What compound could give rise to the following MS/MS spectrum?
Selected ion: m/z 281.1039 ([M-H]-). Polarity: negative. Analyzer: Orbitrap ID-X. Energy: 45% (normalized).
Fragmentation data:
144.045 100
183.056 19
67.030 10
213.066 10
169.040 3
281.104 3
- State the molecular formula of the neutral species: C15H14N4O2
- Output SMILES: O=C(NCCn1ccnc1)c1c[nH]c(=O)c2ccccc12
- Title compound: EiM08-40244
